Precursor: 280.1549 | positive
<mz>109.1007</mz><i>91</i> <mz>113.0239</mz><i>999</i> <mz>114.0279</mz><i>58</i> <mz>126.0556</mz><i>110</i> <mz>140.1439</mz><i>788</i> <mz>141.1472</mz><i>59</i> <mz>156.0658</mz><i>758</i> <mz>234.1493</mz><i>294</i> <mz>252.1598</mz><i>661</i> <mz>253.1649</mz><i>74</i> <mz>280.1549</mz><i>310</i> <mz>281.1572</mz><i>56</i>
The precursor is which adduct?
[M+H-NH3]+
Formula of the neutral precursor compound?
C15H24N2O4
Fragment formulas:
252.1598 C14H22NO3+; 234.1493 C14H20NO2+; 156.0658 C7H10NO3+; 140.1439 C9H18N+; 126.0556 C6H8NO2+; 113.0239 C5H5O3+; 109.1007 C8H13+
Enter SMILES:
NC(=O)CN(CCC1CCCCC1)C(=O)C1CC1C(=O)O
Which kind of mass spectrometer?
Bruker timsTOF Pro 2
CE:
20 eV
CCS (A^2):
176.2
